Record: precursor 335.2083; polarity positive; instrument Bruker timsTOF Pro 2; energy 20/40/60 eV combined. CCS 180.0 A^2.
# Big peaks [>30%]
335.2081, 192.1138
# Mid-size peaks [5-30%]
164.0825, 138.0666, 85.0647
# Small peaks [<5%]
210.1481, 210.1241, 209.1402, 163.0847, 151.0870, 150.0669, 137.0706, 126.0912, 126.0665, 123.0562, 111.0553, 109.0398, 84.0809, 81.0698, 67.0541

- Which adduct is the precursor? [M+H]+
- Proposed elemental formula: C17H26N4O3
- What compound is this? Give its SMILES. Cn1ccnc(N2CCCC(NC(=O)CC3CCCCO3)C2)c1=O
